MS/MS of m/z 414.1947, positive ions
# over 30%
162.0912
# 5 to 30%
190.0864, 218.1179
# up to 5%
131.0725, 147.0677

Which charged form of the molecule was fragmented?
[M+H]+
MolecularFormula:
C23H28ClN3O2
For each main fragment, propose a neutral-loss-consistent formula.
218.1179 C13H16NO2+; 190.0864 C11H12NO2+; 162.0912 C10H12NO+
Propose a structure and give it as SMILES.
COc1cccc2c1CCC(=O)N2CCCN1CCN(c2cccc(Cl)c2)CC1
Instrument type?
Orbitrap ID-X
Energy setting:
NCE 60%
